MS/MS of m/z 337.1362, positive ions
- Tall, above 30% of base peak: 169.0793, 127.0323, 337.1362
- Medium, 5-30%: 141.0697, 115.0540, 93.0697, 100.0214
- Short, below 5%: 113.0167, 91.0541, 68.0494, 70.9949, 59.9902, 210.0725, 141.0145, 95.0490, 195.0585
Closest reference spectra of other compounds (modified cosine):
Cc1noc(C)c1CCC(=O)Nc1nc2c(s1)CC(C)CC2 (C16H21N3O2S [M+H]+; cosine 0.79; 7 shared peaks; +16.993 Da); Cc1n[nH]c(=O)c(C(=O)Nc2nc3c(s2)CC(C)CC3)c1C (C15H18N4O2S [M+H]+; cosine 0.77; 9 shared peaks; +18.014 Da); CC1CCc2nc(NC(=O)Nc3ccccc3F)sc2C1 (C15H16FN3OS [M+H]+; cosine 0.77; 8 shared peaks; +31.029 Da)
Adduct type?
[M+H]+
What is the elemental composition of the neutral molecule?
C20H20N2OS
Precursor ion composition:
C20H21N2OS+
Peaks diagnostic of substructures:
91.0541 = benzyl/tropylium
Substructures:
amide, benzene ring, thiazole
Canonical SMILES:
CC1CCc2nc(NC(=O)Cc3cccc4ccccc34)sc2C1
MS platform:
Orbitrap ID-X, MSn scans merged into one pseudo-MS2
Which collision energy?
merged NCE 20/40/45/60
